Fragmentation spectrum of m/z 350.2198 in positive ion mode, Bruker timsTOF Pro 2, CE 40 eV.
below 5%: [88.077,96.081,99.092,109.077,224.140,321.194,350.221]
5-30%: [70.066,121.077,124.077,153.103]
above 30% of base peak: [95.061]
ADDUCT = [M+H]+
FORMULA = C17H27N5O3
GROUPS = amide, lactam, methoxy, tertiary amine, pyrazole
SMILES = N1(C2CN(C)C2)CC(C(=O)N(CCOC)Cc2ccnn2C)CC1=O
